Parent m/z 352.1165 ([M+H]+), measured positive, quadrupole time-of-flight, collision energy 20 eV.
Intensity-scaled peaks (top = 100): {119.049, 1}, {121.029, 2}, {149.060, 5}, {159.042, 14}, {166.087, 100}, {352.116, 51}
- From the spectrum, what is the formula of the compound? C18H16F3NO3
- What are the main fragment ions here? 159.042 C8H6F3+; 149.060 C9H9O2+
- Elucidated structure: O=C(Cc1cccc(C(F)(F)F)c1)NCC1COc2ccccc2O1
